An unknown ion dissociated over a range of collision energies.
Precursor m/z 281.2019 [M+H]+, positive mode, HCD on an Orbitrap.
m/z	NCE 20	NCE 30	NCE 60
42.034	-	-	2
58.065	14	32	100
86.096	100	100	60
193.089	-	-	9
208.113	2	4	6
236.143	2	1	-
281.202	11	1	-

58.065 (C3H8N+) becomes the base peak at high energy, while 86.096 (C5H12N+) holds that role at low energy.
{"fragments": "86.096 C5H12N+; 58.065 C3H8N+", "formula": "C19H24N2", "smiles": "CN(C)CCCN1c2ccccc2CCc2ccccc21", "name": "imipramine"}
